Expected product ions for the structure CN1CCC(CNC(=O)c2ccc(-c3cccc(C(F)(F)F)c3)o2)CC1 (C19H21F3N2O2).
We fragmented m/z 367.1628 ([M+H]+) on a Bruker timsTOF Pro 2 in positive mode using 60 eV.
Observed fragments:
BIG PEAKS, above 30% of base peak	112.113 [C7H14N+],183.042 [C10H6F3+],239.032 [C12H6F3O2+]
SMALL PEAKS, below 5%	82.067 [C5H8N+],83.074 [C5H9N+],84.082 [C5H10N+],110.097 [C7H12N+],133.046
Collision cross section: 191.2
